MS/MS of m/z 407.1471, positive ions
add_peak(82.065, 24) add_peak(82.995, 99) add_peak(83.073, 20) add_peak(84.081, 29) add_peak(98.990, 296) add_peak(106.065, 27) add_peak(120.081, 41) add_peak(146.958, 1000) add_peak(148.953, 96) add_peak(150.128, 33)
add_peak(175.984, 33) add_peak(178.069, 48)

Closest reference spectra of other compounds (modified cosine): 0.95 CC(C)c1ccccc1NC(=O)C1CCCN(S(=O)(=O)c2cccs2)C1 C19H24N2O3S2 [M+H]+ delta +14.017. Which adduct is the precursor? [M+H]+. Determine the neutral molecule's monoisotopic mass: 406.1385. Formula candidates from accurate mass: C20H26N2O3S2 (+3.3 ppm), C12H25F2N4O7P (-7.6 ppm), C25H18N4O2 (-7.8 ppm), C11H25F2N6O4PS (+8.5 ppm); 173 CHNOPSFCl formulas within 10 ppm. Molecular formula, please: C20H26N2O3S2. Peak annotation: 175.984 C5H6NO2S2+, 150.128 C10H16N+, 146.958 C4H3O2S2+, 120.081 C8H10N+, 82.995 C4H3S+. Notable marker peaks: 84.081 = tetrahydropyridinium (piperidine type). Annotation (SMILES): CCC(C)c1ccccc1NC(=O)C1CCCN(S(=O)(=O)c2cccs2)C1. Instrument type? Bruker timsTOF Pro 2. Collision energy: 60 eV. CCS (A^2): 189.3.
